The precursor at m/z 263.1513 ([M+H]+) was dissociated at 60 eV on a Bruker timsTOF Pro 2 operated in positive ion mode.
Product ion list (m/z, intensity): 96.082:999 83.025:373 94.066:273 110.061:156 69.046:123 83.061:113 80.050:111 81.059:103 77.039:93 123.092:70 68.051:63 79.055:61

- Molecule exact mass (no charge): 262.1430
- Write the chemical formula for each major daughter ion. 110.061 C6H8NO+; 96.082 C6H10N+; 94.066 C6H8N+; 83.061 C4H7N2+; 83.025 C3H3N2O+; 81.059 C5H7N+; 80.050 C5H6N+; 69.046 C3H5N2+
- What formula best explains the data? C13H18N4O2
- What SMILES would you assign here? Cc1noc(C2CCN(C(C)c3ncc(C)o3)C2)n1
